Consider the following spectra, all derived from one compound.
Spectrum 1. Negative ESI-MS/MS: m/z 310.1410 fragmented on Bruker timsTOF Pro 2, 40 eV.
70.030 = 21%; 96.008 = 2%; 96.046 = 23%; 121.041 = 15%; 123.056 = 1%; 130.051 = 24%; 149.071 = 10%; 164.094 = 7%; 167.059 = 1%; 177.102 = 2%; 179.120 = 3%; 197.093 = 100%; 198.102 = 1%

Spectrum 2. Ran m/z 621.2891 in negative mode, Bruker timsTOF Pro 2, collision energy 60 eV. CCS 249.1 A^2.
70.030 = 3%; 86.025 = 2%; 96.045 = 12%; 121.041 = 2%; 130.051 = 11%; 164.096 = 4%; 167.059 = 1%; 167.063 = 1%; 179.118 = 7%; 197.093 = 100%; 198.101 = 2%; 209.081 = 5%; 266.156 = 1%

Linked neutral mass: 311.1483 from 310.1410 as [M-H]-; 311.1482 from 621.2891 as [2M-H]-
1. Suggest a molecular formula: C14H21N3O5
2. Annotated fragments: from the [2M-H]- precursor, 130.051 C5H8NO3-, 96.045 C5H6NO-
3. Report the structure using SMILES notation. CC(C)(C)c1noc(CCC(=O)N2CCOCC2C(=O)O)n1
